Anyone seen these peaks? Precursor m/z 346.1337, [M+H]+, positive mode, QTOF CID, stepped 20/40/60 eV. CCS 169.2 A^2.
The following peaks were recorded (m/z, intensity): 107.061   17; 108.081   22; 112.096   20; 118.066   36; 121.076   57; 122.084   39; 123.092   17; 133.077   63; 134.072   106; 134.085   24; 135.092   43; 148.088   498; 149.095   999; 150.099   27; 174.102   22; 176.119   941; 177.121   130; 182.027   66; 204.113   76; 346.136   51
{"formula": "C16H19N5O2S", "smiles": "Cc1ncc2c(n1)CN(C(C)C(=O)Nc1sccc1C(N)=O)CC2", "name": "2-(2-{2-methyl-5H,6H,7H,8H-pyrido[3,4-d]pyrimidin-7-yl}propanamido)thiophene-3-carboxamide"}
